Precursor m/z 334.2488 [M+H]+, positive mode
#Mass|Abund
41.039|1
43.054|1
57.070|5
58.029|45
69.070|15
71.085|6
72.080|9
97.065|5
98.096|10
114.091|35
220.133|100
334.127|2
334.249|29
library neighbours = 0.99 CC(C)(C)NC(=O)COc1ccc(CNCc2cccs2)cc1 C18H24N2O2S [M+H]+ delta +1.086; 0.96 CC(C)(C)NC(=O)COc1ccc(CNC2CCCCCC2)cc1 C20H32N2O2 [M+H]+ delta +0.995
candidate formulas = C19H31N3O2 (-0.3 ppm), C14H32ClN7 (+2.3 ppm), C12H31N9S (-2.4 ppm), C12H28FN9O (+4.3 ppm); 5 CHNOPSFCl formulas within 5 ppm
formula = C19H31N3O2
fragments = 220.133 C13H18NO2+, 114.091 C6H12NO+, 58.029 C2H4NO+
diagnostic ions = 57.070 = butyl cation
smiles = CC(C)(C)NC(=O)COc1ccc(CNCC2CCNCC2)cc1
instrument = Orbitrap ID-X, MSn scans merged into one pseudo-MS2
collision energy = merged NCE 20/30/40/60
